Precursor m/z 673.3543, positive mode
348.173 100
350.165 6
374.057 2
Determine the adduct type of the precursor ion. [2M+Na]+. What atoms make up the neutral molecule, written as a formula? C16H27N3O2S. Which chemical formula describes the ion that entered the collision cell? C32H54N6NaO4S2+. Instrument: Bruker timsTOF Pro 2. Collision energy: 20 eV. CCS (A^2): 255.4.
